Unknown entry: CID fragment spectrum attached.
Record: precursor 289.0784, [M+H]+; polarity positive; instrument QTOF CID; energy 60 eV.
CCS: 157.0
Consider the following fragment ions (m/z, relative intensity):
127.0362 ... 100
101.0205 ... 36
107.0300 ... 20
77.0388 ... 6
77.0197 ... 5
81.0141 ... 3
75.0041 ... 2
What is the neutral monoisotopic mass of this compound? 288.0710
PRECURSOR_FORMULA: C15H11F2N2O2+
Q: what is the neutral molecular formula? C15H10F2N2O2
What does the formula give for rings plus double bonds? 11
Structure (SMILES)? Fc1ccc(COc2ccccc2-c2nnco2)cc1F
